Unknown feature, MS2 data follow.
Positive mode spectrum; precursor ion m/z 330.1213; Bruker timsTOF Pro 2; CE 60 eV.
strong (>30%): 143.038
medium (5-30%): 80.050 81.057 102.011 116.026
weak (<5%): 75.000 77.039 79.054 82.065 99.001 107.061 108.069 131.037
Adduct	[M+H]+
Formula	C14H20ClN3O4
Smiles	C1(N(CC(=O)O)C(=O)Cn2nc(C)c(Cl)c2C)CCOCC1
Name	2-[2-(4-chloro-3,5-dimethyl-1H-pyrazol-1-yl)-N-(oxan-4-yl)acetamido]acetic acid
